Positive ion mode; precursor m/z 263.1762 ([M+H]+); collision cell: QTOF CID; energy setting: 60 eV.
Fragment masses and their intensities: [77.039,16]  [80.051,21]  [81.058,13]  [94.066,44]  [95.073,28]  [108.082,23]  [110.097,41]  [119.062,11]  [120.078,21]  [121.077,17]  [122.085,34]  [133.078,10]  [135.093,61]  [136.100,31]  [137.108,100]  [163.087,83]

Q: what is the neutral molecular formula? C15H22N2O2
Translate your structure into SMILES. n1c(C)cc(C)c(NC(=O)C2CCCOC2C)c1C
